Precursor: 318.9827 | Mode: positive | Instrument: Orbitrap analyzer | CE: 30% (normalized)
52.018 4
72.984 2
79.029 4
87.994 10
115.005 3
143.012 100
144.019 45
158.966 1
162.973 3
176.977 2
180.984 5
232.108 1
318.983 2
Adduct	[M+H]+
Formula	C10H8Cl2N4O2S
Fragments	143.012 C4H4ClN4+; 79.029 C4H3N2+
Smiles	O=S(=O)(NNc1ccc(Cl)nn1)c1ccc(Cl)cc1
